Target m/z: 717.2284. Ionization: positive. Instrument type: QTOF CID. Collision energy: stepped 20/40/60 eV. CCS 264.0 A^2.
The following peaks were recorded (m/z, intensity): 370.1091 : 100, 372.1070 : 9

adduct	[2M+Na]+
formula	C18H21NO4S
